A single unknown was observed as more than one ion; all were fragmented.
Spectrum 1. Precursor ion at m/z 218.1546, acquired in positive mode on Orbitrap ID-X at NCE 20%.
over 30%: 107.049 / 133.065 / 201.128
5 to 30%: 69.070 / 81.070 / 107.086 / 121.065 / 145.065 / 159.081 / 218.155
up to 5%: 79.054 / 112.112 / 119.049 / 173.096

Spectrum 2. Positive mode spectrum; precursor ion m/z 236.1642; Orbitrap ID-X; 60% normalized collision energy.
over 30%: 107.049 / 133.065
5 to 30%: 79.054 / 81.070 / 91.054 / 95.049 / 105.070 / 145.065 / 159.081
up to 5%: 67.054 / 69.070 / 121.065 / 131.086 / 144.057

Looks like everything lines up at 235.1579 from 218.1546 as [M+H-H2O]+, 235.1569 from 236.1642 as [M+H]+ neutral.
- Neutral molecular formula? C14H21NO2
- Which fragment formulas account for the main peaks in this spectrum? from the [M+H]+ precursor, 133.065 C9H9O+, 107.049 C7H7O+, 105.070 C8H9+, 81.070 C6H9+, 79.054 C6H7+
- Assigned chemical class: Organic oxygen compounds > Organooxygen compounds > Alcohols and polyols
- Assigned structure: NCC(c1ccc(O)cc1)C1(O)CCCCC1
